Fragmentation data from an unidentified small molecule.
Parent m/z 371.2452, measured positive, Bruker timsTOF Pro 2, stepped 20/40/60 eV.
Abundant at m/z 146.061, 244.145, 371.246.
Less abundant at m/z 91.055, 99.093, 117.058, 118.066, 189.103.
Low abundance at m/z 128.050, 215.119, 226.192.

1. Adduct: [M+H]+
2. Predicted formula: C21H30N4O2
3. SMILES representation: CC1CCCCN1C(=O)CN1CCN(C(=O)C2CC2c2cccnc2)CC1
